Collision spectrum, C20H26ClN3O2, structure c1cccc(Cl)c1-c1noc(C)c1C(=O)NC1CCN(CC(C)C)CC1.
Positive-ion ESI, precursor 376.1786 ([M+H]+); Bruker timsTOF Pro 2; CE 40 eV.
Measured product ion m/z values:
strong (>30%): 140.144 [C9H18N+] 178.006 [C9H5ClNO+]
medium (5-30%): 84.081 [C5H10N+] 98.097 [C6H12N+] 177.022 [C9H6ClN2+] 219.033 [C11H8ClN2O+] 220.018 [C11H7ClNO2+] 303.091 [C16H16ClN2O2+] 376.179 [C20H27ClN3O2+]
weak (<5%): 86.097 [C5H12N+] 125.120 [C8H15N+] 138.128 [C9H16N+] 150.011 [C8H5ClN+] 183.150 [C10H19N2O+]
